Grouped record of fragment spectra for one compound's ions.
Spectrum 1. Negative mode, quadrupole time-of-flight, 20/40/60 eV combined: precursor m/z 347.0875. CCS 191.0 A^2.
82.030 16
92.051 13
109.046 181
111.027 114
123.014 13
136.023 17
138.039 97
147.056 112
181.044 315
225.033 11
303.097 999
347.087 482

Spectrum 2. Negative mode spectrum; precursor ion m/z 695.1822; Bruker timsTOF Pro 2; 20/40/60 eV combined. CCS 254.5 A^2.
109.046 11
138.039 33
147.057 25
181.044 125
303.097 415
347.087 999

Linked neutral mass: 348.0948 from 347.0875 as [M-H]-; 348.0947 from 695.1822 as [2M-H]-
Formula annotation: C17H17FN2O3S. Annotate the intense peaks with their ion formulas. from the [M-H]- precursor, 303.097 C16H16FN2OS-, 181.044 C8H9N2OS-, 138.039 C7H8NS-, 109.046 C7H6F-. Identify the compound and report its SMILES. O=C(O)C1CCC(=O)N(CCc2cccc(F)c2)C1c1cscn1.
